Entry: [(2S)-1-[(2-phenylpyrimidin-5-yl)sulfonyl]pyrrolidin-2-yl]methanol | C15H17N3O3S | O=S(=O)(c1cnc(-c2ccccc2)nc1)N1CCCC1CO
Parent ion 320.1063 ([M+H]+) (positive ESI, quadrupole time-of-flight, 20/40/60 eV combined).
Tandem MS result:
# small (≤ 5 %)
82.0657
# medium (5–30 %)
77.0393; 103.0499; 116.0505; 117.9964; 128.0505; 144.0454; 155.0617; 156.0690; 157.0769; 173.0719
# large (> 30 %)
100.0764; 104.0502; 221.0389; 239.0494; 320.1065
CCS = 173.7
